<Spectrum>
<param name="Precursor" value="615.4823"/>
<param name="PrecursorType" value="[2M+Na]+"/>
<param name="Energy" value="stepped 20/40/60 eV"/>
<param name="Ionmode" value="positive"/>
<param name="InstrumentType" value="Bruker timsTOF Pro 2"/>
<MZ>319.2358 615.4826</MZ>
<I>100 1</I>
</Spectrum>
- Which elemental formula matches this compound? C17H32N2O2
- Fragmentation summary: 319.2358 C17H32N2NaO2+
